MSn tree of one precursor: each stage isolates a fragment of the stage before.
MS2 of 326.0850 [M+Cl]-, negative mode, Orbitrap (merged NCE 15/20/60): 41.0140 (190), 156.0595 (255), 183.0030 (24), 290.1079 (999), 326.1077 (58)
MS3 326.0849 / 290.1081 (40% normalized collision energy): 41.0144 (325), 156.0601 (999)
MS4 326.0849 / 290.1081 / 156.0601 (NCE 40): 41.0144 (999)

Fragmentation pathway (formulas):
C13H17ClN5OS-, minus ClH gives C13H16N5OS-, minus C7H6N2O gives C6H10N3S-
1. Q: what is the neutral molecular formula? C13H17N5OS
2. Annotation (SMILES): CC(C)(C)c1nsc(NC(=O)NCc2cccnc2)n1
